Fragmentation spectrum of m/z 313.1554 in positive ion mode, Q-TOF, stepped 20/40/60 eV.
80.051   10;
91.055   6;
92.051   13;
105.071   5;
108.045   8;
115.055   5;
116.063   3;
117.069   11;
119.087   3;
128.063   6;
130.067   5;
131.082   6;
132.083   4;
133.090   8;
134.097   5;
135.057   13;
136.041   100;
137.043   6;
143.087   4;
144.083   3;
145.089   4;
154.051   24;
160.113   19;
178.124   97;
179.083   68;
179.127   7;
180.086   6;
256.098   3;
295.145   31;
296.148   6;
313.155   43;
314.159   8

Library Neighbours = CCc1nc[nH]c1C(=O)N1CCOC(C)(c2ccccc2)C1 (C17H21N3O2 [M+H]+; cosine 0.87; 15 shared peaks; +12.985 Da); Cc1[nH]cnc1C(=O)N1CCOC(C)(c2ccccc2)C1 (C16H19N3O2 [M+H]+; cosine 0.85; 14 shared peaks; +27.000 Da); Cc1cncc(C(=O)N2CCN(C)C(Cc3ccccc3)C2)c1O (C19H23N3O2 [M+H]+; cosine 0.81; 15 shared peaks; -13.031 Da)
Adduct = [M+H]+
Neutral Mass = 312.1474
Candidate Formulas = C13H23F3N2OS (-0.6 ppm), C18H20N2O3 (+2.3 ppm), C13H20F4N2O2 (+6.5 ppm), C13H18F2N6O (-9.3 ppm), C11H25N2O6P (+9.9 ppm); 36 CHNOPSFCl formulas within 10 ppm
Formula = C18H20N2O3
Rdbe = 10
Smiles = Cc1cc(=O)c(C(=O)N2CCOC(c3ccccc3C)C2)c[nH]1
